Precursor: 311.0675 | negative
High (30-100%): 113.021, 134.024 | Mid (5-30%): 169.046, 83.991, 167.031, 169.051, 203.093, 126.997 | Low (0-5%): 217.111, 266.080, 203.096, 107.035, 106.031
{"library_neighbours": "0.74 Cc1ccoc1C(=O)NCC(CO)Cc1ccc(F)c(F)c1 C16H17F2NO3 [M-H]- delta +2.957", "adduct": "[M-H]-", "formula": "C14H14F2N2O2S", "fragments": "126.997 C4H3N2OS-; 113.021 C6H3F2-; 83.991 C3H2NS-", "smiles": "O=C(NCC(CO)Cc1ccc(F)c(F)c1)c1cscn1", "name": "N-{2-[(3,4-difluorophenyl)methyl]-3-hydroxypropyl}-1,3-thiazole-4-carboxamide", "instrument": "Bruker timsTOF Pro 2", "collision_energy": "40 eV", "ccs": "170.5"}
